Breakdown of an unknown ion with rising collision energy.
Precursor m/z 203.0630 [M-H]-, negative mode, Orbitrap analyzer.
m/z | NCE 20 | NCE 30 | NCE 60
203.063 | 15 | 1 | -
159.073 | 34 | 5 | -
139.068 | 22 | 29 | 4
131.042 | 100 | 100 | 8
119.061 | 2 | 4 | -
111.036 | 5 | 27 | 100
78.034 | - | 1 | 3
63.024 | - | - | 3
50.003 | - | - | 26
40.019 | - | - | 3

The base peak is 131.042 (C5H5F2N2-) when the collision energy is low and 111.036 (C5H4FN2-) when it is high.
FRAGMENTS	159.073 C7H9F2N2-, 139.068 C7H8FN2-, 131.042 C5H5F2N2-, 111.036 C5H4FN2-
FORMULA	C8H10F2N2O2
NAME	2-[3-(difluoromethyl)-5-methyl-1H-pyrazol-1-yl]propanoic acid
SMILES	Cc1cc(C(F)F)nn1C(C)C(=O)O
